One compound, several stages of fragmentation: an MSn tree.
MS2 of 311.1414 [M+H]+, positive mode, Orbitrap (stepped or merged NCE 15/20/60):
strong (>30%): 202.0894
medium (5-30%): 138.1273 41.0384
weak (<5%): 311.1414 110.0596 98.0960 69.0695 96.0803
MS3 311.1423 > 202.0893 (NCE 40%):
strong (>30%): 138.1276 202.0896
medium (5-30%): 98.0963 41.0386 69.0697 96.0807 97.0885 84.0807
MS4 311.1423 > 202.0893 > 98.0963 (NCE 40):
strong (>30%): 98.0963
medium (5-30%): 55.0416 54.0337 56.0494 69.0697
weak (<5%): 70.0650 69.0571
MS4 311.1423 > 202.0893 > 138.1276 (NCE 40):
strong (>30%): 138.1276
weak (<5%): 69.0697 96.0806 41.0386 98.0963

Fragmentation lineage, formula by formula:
C15H23N2O3S+ -(C6H7NO)-> C9H16NO2S+ -(C3H4O2S)-> C6H12N+
C15H23N2O3S+ -(C6H7NO)-> C9H16NO2S+ -(O2S)-> C9H16N+
1. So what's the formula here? C15H22N2O3S
2. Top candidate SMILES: Cc1cnccc1OCC1CCN(S(=O)(=O)C2CC2)CC1
3. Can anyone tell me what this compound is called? 4-{[1-(cyclopropanesulfonyl)piperidin-4-yl]methoxy}-3-methylpyridine
